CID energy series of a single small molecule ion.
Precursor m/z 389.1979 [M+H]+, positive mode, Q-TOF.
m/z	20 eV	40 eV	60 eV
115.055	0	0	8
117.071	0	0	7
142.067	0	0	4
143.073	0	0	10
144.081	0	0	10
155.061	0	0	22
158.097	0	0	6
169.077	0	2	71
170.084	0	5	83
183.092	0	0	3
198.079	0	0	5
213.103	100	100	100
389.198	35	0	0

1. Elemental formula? C23H24N4O2
2. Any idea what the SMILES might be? Cc1cc(C)cc(-n2nc(C(=O)Nc3ccc4c(c3)C(=O)N(C)CC4)cc2C)c1
